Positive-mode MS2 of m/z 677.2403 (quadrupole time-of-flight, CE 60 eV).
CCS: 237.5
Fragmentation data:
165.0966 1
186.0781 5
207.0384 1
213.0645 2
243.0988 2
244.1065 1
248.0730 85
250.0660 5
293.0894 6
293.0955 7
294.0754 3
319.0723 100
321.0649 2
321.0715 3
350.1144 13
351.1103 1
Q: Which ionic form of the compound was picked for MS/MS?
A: [2M+Na]+
Q: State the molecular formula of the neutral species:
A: C14H21N3O4S
Q: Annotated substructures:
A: amide, imide, sulfone, aniline nitrogen, urea, benzene ring
Q: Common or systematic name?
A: 3-methyl-1-[2-({3-[(propane-2-sulfonyl)methyl]phenyl}amino)acetyl]urea
Q: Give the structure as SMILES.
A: CNC(=O)NC(=O)CNc1cccc(CS(=O)(=O)C(C)C)c1
